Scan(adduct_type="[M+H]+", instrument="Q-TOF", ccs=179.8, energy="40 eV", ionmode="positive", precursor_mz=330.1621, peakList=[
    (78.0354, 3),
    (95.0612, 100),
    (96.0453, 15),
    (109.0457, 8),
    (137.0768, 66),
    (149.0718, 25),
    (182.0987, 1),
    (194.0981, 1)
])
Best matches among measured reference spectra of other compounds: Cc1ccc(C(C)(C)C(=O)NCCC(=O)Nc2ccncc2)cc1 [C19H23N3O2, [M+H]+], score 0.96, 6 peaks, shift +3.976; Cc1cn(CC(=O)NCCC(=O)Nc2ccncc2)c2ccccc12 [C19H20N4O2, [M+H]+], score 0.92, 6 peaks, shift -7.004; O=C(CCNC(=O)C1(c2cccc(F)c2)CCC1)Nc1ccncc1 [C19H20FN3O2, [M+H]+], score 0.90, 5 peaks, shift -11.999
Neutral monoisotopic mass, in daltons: 329.1540
Which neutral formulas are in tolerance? C12H28ClN3O3S (+2.5 ppm), C18H20FN3O2 (+2.6 ppm), C10H25ClFN7S (-5.0 ppm), C13H29ClNO4P (+7.7 ppm), C9H24ClN7O4 (-9.1 ppm); 42 CHNOPSFCl formulas within 10 ppm
Chemical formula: C18H20FN3O2
Looking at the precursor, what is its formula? C18H21FN3O2+
Are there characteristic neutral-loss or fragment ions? 109.0457 = fluorobenzyl
Suggested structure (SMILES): CC(C)(C(=O)NCCC(=O)Nc1ccncc1)c1ccc(F)cc1
